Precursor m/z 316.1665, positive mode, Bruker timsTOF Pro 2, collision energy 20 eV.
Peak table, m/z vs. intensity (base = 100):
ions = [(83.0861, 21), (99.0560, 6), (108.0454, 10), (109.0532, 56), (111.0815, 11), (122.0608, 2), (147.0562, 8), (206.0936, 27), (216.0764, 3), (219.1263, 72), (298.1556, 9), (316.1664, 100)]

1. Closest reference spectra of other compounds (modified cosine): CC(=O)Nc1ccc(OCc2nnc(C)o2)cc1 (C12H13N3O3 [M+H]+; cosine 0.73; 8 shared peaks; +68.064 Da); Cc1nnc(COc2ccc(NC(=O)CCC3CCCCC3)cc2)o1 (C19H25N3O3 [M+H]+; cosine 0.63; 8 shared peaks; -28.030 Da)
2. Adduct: [M+H]+
3. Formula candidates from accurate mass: C10H21N9OS (+0.8 ppm), C17H21N3O3 (+3.0 ppm), C12H27FNO5P (-5.9 ppm), C22H21NO (-9.8 ppm); 34 CHNOPSFCl formulas within 10 ppm
4. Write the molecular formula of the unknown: C17H21N3O3
5. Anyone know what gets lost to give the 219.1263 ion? C4H5N2O
6. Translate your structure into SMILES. C1(C(=O)Nc2ccc(OCc3nnc(C)o3)cc2)CCCCC1
